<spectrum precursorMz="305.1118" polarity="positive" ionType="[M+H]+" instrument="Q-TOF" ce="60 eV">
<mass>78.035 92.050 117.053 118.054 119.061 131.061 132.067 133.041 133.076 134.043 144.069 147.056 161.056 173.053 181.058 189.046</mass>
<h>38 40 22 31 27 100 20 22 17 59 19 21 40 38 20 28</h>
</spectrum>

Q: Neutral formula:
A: C13H15F3N2O3
Q: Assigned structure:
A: CCOC(=O)c1cccnc1N1CCOC(C(F)(F)F)C1
